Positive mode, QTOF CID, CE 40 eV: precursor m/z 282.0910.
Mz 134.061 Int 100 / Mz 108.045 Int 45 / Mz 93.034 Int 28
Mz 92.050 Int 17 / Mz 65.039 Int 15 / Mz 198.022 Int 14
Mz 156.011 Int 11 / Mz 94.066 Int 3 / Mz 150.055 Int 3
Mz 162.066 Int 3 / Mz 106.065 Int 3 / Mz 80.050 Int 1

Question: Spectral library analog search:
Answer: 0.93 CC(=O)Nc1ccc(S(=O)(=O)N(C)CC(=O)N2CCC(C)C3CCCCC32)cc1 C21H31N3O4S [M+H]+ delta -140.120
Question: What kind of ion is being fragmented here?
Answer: [M+H]+
Question: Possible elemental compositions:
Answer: C12H15N3O3S (+1.1 ppm), C11H17ClFNO4 (+2.5 ppm), C10H17FNO5P (+3.2 ppm), C10H12FN7S (-7.7 ppm); 33 CHNOPSFCl formulas within 10 ppm
Question: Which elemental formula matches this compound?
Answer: C12H15N3O3S
Question: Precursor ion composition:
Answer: C12H16N3O3S+
Question: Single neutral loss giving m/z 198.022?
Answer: C4H8N2
Question: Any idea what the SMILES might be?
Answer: c1cc(S(=O)(=O)NC(C)CC#N)ccc1NC(C)=O
Question: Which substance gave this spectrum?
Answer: N-{4-[(1-cyanopropan-2-yl)sulfamoyl]phenyl}acetamide
